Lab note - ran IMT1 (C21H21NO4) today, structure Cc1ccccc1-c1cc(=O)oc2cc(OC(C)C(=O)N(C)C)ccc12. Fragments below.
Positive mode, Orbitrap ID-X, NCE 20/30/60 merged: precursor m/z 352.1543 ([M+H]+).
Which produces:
Intense (over 30%) | 44.0494 [C2H6N+] 72.0806 [C4H10N+] 100.0756 [C5H10NO+] 101.0834 [C5H11NO+] 253.0863 [C16H13O3+] 352.1550 [C21H22NO4+]
Moderate (5 to 30%) | 45.0572 [C2H7N+] 46.0651 [C2H8N+] 55.0177 [C3H3O+] 57.0333 [C3H5O+] 72.0441 [C3H6NO+] 119.0488 [C8H7O+] 137.0231 179.0856 [C14H11+] 279.1024 [C18H15O3+]
